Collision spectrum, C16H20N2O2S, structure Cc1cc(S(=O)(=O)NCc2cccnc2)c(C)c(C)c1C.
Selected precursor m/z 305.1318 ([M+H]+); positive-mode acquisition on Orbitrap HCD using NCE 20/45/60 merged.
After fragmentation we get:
{79.0413, 37}
{80.0491, 8}
{92.0491, 5}
{105.0695, 2}
{107.0600, 54}
{108.0679, 18}
{111.0310, 2}
{119.0852, 5}
{133.1009, 13}
{134.1087, 7}
{305.1318, 100}
